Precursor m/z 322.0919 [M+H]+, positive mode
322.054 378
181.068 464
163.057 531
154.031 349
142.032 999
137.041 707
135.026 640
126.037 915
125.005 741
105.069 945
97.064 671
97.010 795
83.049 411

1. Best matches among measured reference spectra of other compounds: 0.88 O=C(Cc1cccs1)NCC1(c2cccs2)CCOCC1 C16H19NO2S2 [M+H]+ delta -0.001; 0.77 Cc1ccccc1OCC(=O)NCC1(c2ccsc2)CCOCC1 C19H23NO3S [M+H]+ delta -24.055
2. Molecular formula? C16H19NO2S2
3. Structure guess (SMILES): CSCCC(O)CNC(=O)c1ccc(-c2ccsc2)cc1
4. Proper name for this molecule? N-[2-hydroxy-4-(methylsulfanyl)butyl]-4-(thiophen-3-yl)benzamide
5. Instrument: Orbitrap ID-X
6. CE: NCE 30%
